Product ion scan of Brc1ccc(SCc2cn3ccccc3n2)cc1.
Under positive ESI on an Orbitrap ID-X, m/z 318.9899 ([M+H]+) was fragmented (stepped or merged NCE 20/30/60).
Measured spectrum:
# m/z (Th)|Relative (%)
105.044|17
131.060|100
132.068|35
318.990|39
